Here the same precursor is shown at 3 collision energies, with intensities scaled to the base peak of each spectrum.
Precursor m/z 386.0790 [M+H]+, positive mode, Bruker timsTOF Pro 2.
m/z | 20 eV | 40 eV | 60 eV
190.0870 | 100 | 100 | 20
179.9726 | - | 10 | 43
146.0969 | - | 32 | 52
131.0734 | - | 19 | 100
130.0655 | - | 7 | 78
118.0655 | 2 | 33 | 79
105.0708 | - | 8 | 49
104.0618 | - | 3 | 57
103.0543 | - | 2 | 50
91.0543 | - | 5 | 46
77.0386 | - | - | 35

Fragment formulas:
179.9726 C5HF3NOS+, 146.0969 C10H12N+, 131.0734 C9H9N+, 130.0655 C9H8N+, 118.0655 C8H8N+, 103.0543 C8H7+, 91.0543 C7H7+, 77.0386 C6H5+
Candidate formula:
C16H14F3N3O3S
Please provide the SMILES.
C(=O)(NC(C)c1cccc(N2CCOC2=O)c1)c1csc(C(F)(F)F)n1
